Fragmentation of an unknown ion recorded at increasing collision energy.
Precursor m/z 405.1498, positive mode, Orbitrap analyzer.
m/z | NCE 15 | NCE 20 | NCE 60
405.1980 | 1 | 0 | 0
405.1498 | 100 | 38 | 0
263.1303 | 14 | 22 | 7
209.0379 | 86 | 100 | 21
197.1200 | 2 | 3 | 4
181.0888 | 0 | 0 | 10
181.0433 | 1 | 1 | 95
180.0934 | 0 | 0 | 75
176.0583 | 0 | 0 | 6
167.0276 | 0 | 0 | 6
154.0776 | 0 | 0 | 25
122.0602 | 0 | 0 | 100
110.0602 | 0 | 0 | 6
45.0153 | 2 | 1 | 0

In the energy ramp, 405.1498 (C18H22FN6O2S+) starts as the base peak and 122.0602 (C7H8NO+) ends as it.
1. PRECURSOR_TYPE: [M+H]+
2. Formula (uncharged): C18H21FN6O2S
3. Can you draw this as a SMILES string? Cc1ncnc(N2CCN(C(=O)CC3CSc4ncc(C)c(=O)n43)CC2)c1F
